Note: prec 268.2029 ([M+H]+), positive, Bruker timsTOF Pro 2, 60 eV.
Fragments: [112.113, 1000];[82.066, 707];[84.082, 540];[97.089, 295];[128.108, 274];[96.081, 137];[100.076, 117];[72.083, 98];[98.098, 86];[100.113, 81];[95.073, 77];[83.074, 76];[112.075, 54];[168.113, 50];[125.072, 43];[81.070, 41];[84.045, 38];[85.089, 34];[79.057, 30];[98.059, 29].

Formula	C14H25N3O2
Smiles	CCCc1nc(CN2CCCOC(C(C)C)C2)no1
